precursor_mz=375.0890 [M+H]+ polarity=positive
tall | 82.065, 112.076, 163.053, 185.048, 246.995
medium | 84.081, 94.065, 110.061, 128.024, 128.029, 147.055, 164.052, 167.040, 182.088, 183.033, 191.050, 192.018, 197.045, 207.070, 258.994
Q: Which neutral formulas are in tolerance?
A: C14H19ClN4O4S (+0.5 ppm), C17H16Cl2N6 (+1.0 ppm), C16H15F4N2O2P (+2.7 ppm), C10H20ClF4N2O4P (+8.5 ppm); 160 CHNOPSFCl formulas within 10 ppm
Q: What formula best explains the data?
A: C14H19ClN4O4S
Q: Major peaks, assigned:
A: 185.048 C8H10ClN2O+, 112.076 C6H10NO+, 82.065 C5H8N+
Q: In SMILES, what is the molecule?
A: CNC(=O)c1cc(NC(=O)C2CCN(S(N)(=O)=O)CC2)ccc1Cl
Q: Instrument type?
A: Bruker timsTOF Pro 2
Q: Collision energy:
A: 40 eV
Q: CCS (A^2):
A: 177.3
